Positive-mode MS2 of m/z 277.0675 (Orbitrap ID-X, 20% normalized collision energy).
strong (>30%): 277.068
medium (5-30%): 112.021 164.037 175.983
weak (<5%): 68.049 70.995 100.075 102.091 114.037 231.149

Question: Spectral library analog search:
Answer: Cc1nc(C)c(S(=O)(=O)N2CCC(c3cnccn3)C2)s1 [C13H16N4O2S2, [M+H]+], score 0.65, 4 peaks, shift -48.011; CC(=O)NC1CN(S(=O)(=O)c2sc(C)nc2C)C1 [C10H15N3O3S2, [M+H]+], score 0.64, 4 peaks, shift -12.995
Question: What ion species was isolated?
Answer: [M+H]+
Question: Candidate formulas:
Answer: C10H16N2O3S2 (0.0 ppm), C8H18FO5PS (+2.0 ppm), C18H12OS (-2.4 ppm), C9H12N2O8 (+3.1 ppm); 23 CHNOPSFCl formulas within 5 ppm
Question: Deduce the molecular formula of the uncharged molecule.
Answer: C10H16N2O3S2
Question: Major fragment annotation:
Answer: 175.983 C5H6NO2S2+, 164.037 C5H10NO3S+, 112.021 C5H6NS+
Question: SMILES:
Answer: COC1CCN(S(=O)(=O)c2sc(C)nc2C)C1
